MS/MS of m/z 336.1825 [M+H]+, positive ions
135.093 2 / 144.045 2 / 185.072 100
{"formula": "C19H21N5O", "fragments": "185.072 C11H9N2O+", "name": "3-methyl-4-[2-(1-methyl-1H-pyrazol-4-yl)pyrrolidine-1-carbonyl]-1-phenyl-1H-pyrazole", "smiles": "n1(-c2ccccc2)cc(C(=O)N2CCCC2c2cnn(C)c2)c(C)n1", "instrument": "Bruker timsTOF Pro 2", "collision_energy": "40 eV", "ccs": "181.0"}
